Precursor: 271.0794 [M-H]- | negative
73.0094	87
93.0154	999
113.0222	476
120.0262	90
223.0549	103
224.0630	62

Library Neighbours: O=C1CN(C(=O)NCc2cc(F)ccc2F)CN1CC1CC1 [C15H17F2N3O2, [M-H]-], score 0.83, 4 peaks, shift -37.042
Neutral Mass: 272.0874
Formula: C14H10F2N4
Fragments: 120.0262 C7H3FN-; 113.0222 C6H3F2-; 93.0154 C6H2F-; 73.0094 C6H-
Smiles: Fc1ccc(CNc2ccc3nccnc3n2)c(F)c1
Instrument: Bruker timsTOF Pro 2
Collision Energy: 40 eV
Ccs: 159.2
